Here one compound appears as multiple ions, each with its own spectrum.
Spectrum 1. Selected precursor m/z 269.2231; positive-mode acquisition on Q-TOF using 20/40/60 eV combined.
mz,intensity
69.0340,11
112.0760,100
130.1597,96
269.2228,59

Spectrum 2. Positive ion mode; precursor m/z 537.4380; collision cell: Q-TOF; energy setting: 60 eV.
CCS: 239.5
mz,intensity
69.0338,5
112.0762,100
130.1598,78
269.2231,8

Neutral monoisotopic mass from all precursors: 268.2158 from 269.2231 as [M+H]+, 268.2154 from 537.4380 as [2M+H]+.
Q: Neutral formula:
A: C15H28N2O2
Q: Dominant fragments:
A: from the [2M+H]+ precursor, 269.2231 C15H29N2O2+; 130.1598 C8H20N+; 112.0762 C6H10NO+; 69.0338 C4H5O+
Q: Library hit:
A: (2S,4S)-N,N-dibutyl-4-methyl-6-oxopiperidine-2-carboxamide
Q: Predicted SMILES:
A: CCCCN(CCCC)C(=O)C1CC(C)CC(=O)N1
